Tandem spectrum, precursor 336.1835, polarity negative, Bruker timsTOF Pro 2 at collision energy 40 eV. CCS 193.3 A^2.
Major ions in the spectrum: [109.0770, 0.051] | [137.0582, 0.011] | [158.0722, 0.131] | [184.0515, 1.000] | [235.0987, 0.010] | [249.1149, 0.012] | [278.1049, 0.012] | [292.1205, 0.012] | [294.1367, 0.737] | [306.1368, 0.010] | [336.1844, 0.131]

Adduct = [M-H]-
Neutral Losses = C3H6 (propene) to 294.1367
Formula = C19H23N5O
Smiles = Cc1nn(C)c(C)c1C(=O)Nc1cc(-c2ccccc2)nn1C(C)C
